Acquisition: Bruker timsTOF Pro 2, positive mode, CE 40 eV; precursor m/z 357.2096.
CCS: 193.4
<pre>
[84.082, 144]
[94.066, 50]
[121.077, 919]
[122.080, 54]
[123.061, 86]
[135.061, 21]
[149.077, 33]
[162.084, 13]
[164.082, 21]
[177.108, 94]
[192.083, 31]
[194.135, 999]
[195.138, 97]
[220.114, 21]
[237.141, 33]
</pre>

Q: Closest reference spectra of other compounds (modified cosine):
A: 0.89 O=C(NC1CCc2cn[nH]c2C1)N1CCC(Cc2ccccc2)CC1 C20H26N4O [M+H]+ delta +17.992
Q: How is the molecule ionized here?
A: [M+H]+
Q: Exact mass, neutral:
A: 356.2012
Q: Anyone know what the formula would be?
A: C20H25FN4O
Q: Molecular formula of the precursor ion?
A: C20H26FN4O+
Q: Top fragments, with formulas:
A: 194.135 C12H17FN+; 177.108 C12H14F+; 84.082 C5H10N+
Q: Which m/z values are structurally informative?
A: 84.082 = tetrahydropyridinium (piperidine type)
Q: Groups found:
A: urea, benzene ring, piperidine, pyrazole, aryl fluoride
Q: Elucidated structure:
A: Cc1cc(F)ccc1C1CCN(C(=O)NC2CCc3cn[nH]c3C2)CC1
